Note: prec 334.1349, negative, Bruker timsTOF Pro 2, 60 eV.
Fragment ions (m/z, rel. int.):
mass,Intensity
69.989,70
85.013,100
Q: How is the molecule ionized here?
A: [M-H]-
Q: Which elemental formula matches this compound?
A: C15H21N5O2S
Q: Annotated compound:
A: 4-ethyl-N-[(2R,3S)-2-(1,3,5-trimethyl-1H-pyrazol-4-yl)oxolan-3-yl]-1,2,3-thiadiazole-5-carboxamide
Q: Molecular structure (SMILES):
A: CCc1nnsc1C(=O)NC1CCOC1c1c(C)nn(C)c1C
